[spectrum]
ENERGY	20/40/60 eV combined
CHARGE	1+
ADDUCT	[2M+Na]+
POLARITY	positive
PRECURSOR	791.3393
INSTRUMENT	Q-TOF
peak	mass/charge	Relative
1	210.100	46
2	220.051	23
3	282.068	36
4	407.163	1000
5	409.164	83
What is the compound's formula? C19H24N6OS. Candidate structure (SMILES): Cc1ccc(C)c(-n2c(C)nnc2SCC(=O)NCCCn2cccn2)c1.
